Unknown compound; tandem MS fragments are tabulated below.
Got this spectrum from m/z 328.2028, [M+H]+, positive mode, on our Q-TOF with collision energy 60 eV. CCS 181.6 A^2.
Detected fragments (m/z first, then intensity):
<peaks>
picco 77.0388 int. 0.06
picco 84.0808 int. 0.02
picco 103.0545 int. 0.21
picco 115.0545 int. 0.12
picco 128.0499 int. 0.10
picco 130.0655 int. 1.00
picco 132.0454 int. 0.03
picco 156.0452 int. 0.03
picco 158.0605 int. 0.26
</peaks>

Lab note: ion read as [M+H]+, so M = 328.2028 - 1.0073 = 327.1955 Da.
Searched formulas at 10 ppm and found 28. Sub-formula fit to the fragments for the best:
C12H25N9S +0.5 ppm, 77%
C19H25N3O2 +2.6 ppm, 99%
C24H25N -9.7 ppm, 83%
Under C19H25N3O2, m/z 158.0605 reads as C10H8NO+; under C24H25N it has no valid formula.
Consensus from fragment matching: C19H25N3O2 (+2.6 ppm error, RDBE 9).
Given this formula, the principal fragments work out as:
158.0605 C10H8NO+, loss of C9H18N2O
130.0655 C9H8N+, loss of C10H18N2O2
128.0499 C9H6N+, loss of C10H20N2O2
77.0388 C6H5+, loss of C13H21N3O2; phenyl
Fragment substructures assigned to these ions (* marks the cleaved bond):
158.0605 *Cc1cc2ccccc2nc1O
130.0655 *c1cc2ccccc2nc1*
128.0499 *c1cc2ccccc2nc1*
Final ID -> CC(C)C(=O)N1CCC(NCc2cc3ccccc3nc2O)CC1 | C19H25N3O2
